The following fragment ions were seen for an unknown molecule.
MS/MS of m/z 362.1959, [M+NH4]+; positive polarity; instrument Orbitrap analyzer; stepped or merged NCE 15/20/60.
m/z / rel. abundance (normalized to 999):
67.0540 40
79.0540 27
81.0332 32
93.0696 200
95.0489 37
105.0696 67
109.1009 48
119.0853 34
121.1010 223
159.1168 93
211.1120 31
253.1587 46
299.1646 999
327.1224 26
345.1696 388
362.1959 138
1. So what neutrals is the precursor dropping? H3N (ammonia from the adduct) to 345.1696
2. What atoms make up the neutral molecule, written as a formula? C20H24O5
3. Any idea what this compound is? Isochiliolide lactone
4. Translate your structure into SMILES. C123CCC(C)(C(=O)O1)C2(C)CCC(C)C31CC(c2ccoc2)OC1=O
5. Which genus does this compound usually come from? Conyza
